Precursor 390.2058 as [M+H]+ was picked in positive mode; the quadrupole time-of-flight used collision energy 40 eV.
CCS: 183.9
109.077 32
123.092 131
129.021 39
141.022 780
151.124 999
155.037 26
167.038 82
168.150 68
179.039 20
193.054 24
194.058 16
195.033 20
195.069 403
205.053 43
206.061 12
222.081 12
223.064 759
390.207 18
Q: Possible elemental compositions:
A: C12H30Cl2FN9 (0.0 ppm), C20H28ClN5O (+0.7 ppm), C10H31N9O3S2 (-1.6 ppm); 69 CHNOPSFCl formulas within 10 ppm
Q: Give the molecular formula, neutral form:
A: C20H28ClN5O
Q: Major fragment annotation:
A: 223.064 C11H12ClN2O+, 151.124 C9H15N2+, 141.022 C6H6ClN2+
Q: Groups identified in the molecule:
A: amide, pyridine, piperidine, pyrazole, aryl chloride
Q: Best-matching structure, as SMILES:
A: Cc1nn(C)c(C)c1CC(C)NC(=O)C1CCN(c2ccc(Cl)cn2)CC1
